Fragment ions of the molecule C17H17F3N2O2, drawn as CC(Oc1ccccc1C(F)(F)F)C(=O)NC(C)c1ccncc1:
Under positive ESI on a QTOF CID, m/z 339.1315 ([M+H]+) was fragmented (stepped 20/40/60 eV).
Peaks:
m=339.132 h=1.000 / m=178.110 h=0.070 / m=177.103 h=0.024 / m=134.060 h=0.025 / m=121.076 h=0.377 /
m=107.073 h=0.693 / m=106.065 h=0.477 / m=94.065 h=0.034 / m=80.050 h=0.091 / m=79.042 h=0.076
CCS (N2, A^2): 177.8
